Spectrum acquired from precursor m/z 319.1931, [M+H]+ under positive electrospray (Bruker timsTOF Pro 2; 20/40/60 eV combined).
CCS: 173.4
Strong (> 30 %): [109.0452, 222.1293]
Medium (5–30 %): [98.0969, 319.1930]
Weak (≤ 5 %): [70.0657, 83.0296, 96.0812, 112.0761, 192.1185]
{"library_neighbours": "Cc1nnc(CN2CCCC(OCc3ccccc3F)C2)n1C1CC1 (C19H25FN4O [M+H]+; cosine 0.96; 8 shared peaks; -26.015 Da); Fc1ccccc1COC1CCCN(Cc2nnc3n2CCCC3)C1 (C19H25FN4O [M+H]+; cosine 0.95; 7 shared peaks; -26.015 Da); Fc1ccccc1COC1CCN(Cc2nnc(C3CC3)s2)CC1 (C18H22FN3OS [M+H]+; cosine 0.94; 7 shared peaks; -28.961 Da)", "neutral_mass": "318.1856", "formula": "C17H23FN4O", "precursor_ion": "C17H24FN4O+", "diagnostic_ions": "109.0452 = fluorobenzyl", "smiles": "Cc1nnc(CN2CCCC(OCc3ccccc3F)C2)n1C"}
